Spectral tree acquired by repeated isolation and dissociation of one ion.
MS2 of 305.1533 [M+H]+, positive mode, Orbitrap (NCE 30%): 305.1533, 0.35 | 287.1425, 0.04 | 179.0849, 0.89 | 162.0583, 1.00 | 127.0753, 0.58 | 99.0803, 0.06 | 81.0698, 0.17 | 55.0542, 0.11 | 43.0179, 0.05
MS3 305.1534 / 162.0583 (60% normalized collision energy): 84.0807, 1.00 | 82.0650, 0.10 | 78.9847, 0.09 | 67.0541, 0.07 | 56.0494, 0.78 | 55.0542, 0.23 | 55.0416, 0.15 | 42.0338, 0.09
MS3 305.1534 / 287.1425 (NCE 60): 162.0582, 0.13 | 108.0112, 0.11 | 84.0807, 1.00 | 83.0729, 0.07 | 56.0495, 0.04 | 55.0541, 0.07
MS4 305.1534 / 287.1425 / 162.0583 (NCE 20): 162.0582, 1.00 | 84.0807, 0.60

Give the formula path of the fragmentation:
C13H25N2O4S+, minus C7H13NO2 gives C6H12NO2S+
C13H25N2O4S+, minus H2O gives C13H23N2O3S+, minus C7H11NO gives C6H12NO2S+
Formula: C13H24N2O4S
Smiles: CC1CC(C(=O)NC2CCCN(S(C)(=O)=O)C2)CCO1
